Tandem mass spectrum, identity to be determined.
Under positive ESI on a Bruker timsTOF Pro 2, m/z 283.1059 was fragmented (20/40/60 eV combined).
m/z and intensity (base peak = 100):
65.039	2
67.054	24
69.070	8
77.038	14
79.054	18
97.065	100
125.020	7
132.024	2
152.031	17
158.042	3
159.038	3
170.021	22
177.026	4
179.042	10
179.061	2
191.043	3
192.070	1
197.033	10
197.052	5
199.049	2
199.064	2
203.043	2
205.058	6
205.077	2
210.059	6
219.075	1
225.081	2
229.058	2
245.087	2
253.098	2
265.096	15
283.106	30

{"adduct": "[M+H-CH3OH]+", "neutral_mass": "314.1242", "precursor_ion": "C14H14F3N2O+", "fragments": "265.096 C14H12F3N2+; 197.033 C9H4F3N2+; 170.021 C8H3F3N+; 152.031 C8H4F2N+; 97.065 C6H9O+; 79.054 C6H7+; 77.038 C6H5+; 67.054 C5H7+", "neutral_losses": "H2O (water) to 265.096", "diagnostic_ions": "77.038 = phenyl", "formula": "C15H17F3N2O2", "rdbe": "7", "groups": "methoxy; aniline nitrogen; nitrile; benzene ring; trifluoromethyl", "smiles": "COC1(CNc2cc(C#N)ccc2C(F)(F)F)CCOCC1"}
